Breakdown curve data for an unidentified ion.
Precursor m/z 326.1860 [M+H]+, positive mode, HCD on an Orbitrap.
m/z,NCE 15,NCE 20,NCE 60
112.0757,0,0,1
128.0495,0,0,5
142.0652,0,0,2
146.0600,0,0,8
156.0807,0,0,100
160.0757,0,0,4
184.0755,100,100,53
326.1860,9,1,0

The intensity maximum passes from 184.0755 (C12H10NO+) at low energy to 156.0807 (C11H10N+) at high energy.
Fragments	184.0755 C12H10NO+, 156.0807 C11H10N+
Formula	C19H23N3O2
Smiles	CNC(=O)C1CCN(C(=O)CCc2ccc3ccccc3n2)CC1
